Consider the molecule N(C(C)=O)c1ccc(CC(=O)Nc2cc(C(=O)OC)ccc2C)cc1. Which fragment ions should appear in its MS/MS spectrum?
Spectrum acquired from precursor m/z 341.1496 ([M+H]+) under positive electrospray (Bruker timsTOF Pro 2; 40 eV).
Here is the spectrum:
Abundant [above 30% of base peak]: 106.066 / 309.124 / 148.077 / 281.129 / 267.113 / 134.061
Less abundant [5-30%]: 196.100 / 211.124 / 194.097 / 239.119 / 268.108 / 212.108
Ion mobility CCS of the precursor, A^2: 176.6
